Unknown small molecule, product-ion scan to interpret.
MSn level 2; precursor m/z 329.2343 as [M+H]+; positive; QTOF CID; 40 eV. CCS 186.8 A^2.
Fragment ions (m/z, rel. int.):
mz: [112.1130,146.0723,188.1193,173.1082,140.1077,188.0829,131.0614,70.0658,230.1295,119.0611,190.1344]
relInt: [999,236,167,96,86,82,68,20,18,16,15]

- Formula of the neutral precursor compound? C19H28N4O
- What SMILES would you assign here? n1(C(C)C)c(CNC(=O)CN2CCC(C)CC2)nc2ccccc21
